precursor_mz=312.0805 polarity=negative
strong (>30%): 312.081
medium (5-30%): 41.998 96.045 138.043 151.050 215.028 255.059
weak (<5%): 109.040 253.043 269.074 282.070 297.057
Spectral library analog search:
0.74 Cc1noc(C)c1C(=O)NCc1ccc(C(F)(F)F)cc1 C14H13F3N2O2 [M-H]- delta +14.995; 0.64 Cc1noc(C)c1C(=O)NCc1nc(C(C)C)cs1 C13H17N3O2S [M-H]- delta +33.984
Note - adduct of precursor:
[M-H]-
exact_mass_neutral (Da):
313.0885
Possible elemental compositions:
C10H18Cl2FN5O (+1.7 ppm), C16H15N3O2S (-2.3 ppm), C10H17ClF5NO2 (+3.1 ppm); 27 CHNOPSFCl formulas within 5 ppm
What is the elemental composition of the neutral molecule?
C16H15N3O2S
Peak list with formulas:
297.057 C15H11N3O2S-; 215.028 C11H7N2OS-; 151.050 C7H7N2O2-; 138.043 C6H6N2O2-; 96.045 C5H6NO-; 41.998 CNO-
Informative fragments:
41.998 = cyanate
SMILES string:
Cc1noc(C)c1C(=O)NCc1ccnc(-c2cccs2)c1
MS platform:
Orbitrap ID-X
Collision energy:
20% (normalized)
